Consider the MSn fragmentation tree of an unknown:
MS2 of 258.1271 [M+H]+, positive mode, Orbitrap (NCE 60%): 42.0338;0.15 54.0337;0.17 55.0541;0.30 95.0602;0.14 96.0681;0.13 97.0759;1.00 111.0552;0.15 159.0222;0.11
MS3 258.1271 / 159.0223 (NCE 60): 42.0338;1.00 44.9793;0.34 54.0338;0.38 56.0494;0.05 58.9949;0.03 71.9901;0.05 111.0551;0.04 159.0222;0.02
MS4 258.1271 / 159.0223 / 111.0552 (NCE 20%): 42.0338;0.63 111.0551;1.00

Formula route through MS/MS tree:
C11H20N3O2S+, minus C6H13N gives C5H7N2O2S+, minus OS gives C5H7N2O+
Formula: C11H19N3O2S
Smiles: Cc1n[nH]c(C)c1S(=O)(=O)NCC1CCCC1
